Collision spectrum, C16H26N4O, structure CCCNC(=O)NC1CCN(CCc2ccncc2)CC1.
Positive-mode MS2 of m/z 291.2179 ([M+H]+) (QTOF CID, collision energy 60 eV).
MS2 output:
<mass>70.0667 77.0399 78.0348 79.0555 84.0816 96.0456 96.0818 105.0569 106.0659 139.0872 155.1186 160.1122</mass>
<h>80.9 19.1 18.0 8.7 4.6 10.2 12.3 4.5 100.0 31.9 15.9 5.3</h>
<annotation>"C4H8N+" "C6H5+" "C5H4N+" "C6H7+" "C5H10N+" "C5H6NO+" "C6H10N+" "C7H7N+" "C7H8N+" "C7H11N2O+" "C8H15N2O+" "C11H14N+"</annotation>
CCS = 170.3
